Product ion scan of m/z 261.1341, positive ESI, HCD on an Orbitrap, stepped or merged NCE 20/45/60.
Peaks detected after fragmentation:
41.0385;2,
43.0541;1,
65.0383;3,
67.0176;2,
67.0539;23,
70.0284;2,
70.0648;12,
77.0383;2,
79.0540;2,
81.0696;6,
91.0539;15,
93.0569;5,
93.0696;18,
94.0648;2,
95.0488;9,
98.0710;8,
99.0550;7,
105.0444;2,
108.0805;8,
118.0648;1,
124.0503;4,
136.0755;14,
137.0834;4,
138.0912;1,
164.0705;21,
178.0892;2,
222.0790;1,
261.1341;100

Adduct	[M+H]+
Formula	C13H16N4O2
Smiles	CC(C)c1cc(C(=O)Nc2ccnn2C)cc(=O)[nH]1
Name	2-hydroxy-N-(1-methyl-1H-pyrazol-5-yl)-6-(propan-2-yl)pyridine-4-carboxamide
